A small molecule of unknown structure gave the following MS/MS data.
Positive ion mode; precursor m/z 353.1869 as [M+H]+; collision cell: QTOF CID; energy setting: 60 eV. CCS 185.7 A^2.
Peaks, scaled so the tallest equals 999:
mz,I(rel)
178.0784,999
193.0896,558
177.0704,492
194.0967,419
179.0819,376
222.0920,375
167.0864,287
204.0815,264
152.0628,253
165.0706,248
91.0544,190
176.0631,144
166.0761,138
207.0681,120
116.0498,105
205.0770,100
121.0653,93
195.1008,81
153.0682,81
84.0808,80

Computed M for [M+H]+: 353.1869 - 1.0073 = 352.1796
For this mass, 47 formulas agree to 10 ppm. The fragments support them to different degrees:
C21H24N2O3 +2.6 ppm, 94%
C19H21FN6 -4.4 ppm, 86%
C14H21FN8O2 +7.0 ppm, 73%
C16H22F2N6O -7.6 ppm, 70%
Preferred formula C21H24N2O3 -- +2.6 ppm, RDBE 11, strongest fragment support.
Working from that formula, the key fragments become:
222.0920 C15H12NO+, loss of C6H13NO2
207.0681 C14H9NO+, loss of C7H16NO2
205.0770 C14H9N2+, loss of C7H16O3
204.0815 C15H10N+, loss of C6H15NO3
194.0967 C14H12N+, loss of C7H13NO3
193.0896 C14H11N+, loss of C7H14NO3
121.0653 C8H9O+, loss of C13H16N2O2
116.0498 C8H6N+, loss of C13H19NO3
91.0544 C7H7+, loss of C14H18N2O3; benzyl/tropylium
Substructure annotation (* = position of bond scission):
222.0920 *Cc1cccc(NC(=O)C(*)c2ccccc2)c1
207.0681 *c1cccc(NC(=O)C(*)c2ccccc2)c1
121.0653 *C(OC)c1ccccc1
Structure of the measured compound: 2-methoxy-N-{3-[(2-oxopiperidin-1-yl)methyl]phenyl}-2-phenylacetamide, C21H24N2O3, c1cc(CN2CCCCC2=O)cc(NC(=O)C(OC)c2ccccc2)c1.
